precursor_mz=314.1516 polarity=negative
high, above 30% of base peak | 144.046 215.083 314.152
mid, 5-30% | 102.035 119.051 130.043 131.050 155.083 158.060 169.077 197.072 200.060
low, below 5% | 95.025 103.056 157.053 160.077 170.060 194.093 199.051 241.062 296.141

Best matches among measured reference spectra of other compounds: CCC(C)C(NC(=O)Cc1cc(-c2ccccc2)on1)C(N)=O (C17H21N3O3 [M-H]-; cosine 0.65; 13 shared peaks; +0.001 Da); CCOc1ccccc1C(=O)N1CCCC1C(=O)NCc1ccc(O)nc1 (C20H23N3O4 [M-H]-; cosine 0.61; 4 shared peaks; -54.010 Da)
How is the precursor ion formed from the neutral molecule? [M-H]-
Which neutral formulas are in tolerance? C17H21N3O3 (+1.9 ppm), C14H25ClF3NO (+3.8 ppm), C9H25N5O5S (+3.9 ppm), C16H26ClNO3 (-4.0 ppm); 34 CHNOPSFCl formulas within 10 ppm
Give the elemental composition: C17H21N3O3
Precursor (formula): C17H20N3O3-
What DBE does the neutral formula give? 9
What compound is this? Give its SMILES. C(=O)(CNC(=O)Cc1cc(-c2ccccc2)on1)NCC(C)C
MS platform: Bruker timsTOF Pro 2
Energy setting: 20/40/60 eV combined
Collision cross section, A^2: 182.7
